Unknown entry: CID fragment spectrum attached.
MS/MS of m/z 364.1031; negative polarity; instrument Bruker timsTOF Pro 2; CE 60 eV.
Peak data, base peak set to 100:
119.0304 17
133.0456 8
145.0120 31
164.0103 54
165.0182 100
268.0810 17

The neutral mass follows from [M-H]- as 364.1031 + 1.0073 = 365.1104 Da.
102 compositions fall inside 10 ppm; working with C18H20FNO4S (+1.8 ppm; RDBE 9).
With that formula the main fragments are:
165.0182 C9H6FS-, loss of C9H13NO4
164.0103 C9H5FS-, loss of C9H14NO4
145.0120 C9H5S-, loss of C9H14FNO4
Identified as COCC1(C(=O)O)CCN(C(=O)c2sc3cc(F)ccc3c2C)CC1 (molecular formula C18H20FNO4S).
